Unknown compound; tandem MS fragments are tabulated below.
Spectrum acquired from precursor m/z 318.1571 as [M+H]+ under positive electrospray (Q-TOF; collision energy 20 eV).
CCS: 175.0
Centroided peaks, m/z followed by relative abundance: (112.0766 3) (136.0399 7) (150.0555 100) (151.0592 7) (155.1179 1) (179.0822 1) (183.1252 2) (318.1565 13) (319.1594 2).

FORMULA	C15H19N5O3
SMILES	COc1nc(C)ccc1C(=O)N1CC(OC)C(c2c[nH]nn2)C1
